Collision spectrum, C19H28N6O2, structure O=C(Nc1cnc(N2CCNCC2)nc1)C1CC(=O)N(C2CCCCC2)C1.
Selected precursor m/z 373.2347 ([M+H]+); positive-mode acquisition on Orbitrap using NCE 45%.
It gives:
**30-100%** 191.093 / 219.088 / 248.114 / 262.130
**5-30%** 83.085 / 112.112 / 231.088 / 234.135 / 291.156
**0-5%** 55.054 / 70.065 / 180.077 / 274.130
